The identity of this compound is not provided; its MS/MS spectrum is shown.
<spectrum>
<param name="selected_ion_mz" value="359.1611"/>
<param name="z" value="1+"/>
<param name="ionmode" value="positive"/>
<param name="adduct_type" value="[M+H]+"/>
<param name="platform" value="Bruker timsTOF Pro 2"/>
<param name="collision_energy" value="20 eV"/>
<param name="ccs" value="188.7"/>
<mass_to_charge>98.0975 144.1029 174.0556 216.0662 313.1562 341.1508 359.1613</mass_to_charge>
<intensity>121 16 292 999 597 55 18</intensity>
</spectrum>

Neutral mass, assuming [M+H]+: 359.1611 - 1.0073 = 358.1538 Da.
Even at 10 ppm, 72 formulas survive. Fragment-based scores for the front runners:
C16H23FN2O6 -0.5 ppm, 100%
C12H22N8O3S +0.7 ppm, 100%
C19H22N2O5 +2.7 ppm, 100%
C17H19FN6O2 -4.3 ppm, 100%
Tied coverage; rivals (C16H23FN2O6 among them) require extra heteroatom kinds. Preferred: C19H22N2O5, +2.7 ppm, RDBE 10.
Product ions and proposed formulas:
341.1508 C19H21N2O4+, loss of water (H2O)
313.1562 C18H21N2O3+, loss of formic acid (or H2O + CO) (CH2O2)
216.0662 C12H10NO3+, loss of C7H13NO2
174.0556 C10H8NO2+, loss of C9H15NO3
98.0975 C6H12N+, loss of C13H11NO5
The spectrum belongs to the C19H22N2O5 compound O=C1c2ccc(C)cc2C(=O)N1CCC(=O)NC1(C(=O)O)CCCCC1.
